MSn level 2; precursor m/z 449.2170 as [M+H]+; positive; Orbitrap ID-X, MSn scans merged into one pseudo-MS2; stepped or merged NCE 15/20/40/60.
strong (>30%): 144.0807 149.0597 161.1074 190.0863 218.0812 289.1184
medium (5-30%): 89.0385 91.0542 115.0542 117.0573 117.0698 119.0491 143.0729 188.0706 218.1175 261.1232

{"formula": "C25H28N4O4", "smiles": "COc1ccc(OC)c2c1cc(C(=O)NC(C)C(=O)NCCc1c[nH]c3ccccc13)n2C", "name": "N-((2S)-1-((2-(1H-indol-3-yl)ethyl)amino)-1-oxopropan-2-yl)-4,7-dimethoxy-1-methyl-1H-indole-2-carboxamide"}
